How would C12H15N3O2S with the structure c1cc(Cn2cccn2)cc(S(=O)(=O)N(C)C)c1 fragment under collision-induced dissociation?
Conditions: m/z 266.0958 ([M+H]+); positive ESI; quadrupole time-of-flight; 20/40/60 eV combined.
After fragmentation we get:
91.0549[100.0][C7H7+] 198.0587[60.9][C9H12NO2S+] 155.0165[49.7][C7H7O2S+] 266.0963[14.9][C12H16N3O2S+] 65.0393[5.5] 150.0917[4.2]
